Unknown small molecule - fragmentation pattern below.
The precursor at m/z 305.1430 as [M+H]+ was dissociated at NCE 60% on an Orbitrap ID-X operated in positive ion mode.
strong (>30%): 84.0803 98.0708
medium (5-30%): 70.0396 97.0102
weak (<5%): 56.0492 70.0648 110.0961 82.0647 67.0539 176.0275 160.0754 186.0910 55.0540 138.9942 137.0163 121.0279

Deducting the [M+H]+ adduct from the precursor gives 305.1430 - 1.0073 = 304.1357 Da.
Formula: C15H20N4OS, -0.2 ppm, RDBE 8 (one of 17 candidates at 5 ppm).
Which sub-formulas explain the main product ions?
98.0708 C4H8N3+, loss of C11H13NOS
97.0102 C5H5S+, loss of C10H16N4O
84.0803 C5H10N+, loss of C10H11N3OS; tetrahydropyridinium (piperidine type)
70.0648 C4H8N+, loss of C11H13N3OS
70.0396 C2H4N3+, loss of C13H17NOS
56.0492 C3H6N+, loss of C12H15N3OS
The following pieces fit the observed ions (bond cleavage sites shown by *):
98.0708 *c1nncn1CC
97.0102 *Cc1ccsc1
84.0803 *C1CCCCN1*
70.0396 *c1nncn1*
Everything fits 1-[2-(4-ETHYL-4H-1,2,4-TRIAZOL-3-YL)PIPERIDIN-1-YL]-2-(THIOPHEN-3-YL)ETHAN-1-ONE, C15H20N4OS, SMILES c1nnc(C2CCCCN2C(=O)Cc2ccsc2)n1CC.
Any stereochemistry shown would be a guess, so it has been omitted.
